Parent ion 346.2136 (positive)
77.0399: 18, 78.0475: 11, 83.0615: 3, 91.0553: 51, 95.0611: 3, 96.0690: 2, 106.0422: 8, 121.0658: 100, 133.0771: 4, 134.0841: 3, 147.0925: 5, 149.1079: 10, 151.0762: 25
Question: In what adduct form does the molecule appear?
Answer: [M+H]+
Question: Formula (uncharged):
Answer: C19H27N3O3
Question: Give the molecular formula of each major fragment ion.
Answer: 151.0762 C9H11O2+; 121.0658 C8H9O+; 91.0553 C7H7+; 78.0475 C6H6+; 77.0399 C6H5+
Question: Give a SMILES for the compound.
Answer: COc1ccc(CNC(c2nccn2C)C2CCOCC2)c(OC)c1
Question: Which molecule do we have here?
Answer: [(2,4-dimethoxyphenyl)methyl][(1-methyl-1H-imidazol-2-yl)(oxan-4-yl)methyl]amine
Question: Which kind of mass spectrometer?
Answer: Bruker timsTOF Pro 2
Question: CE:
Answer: 60 eV
Question: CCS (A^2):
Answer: 182.4
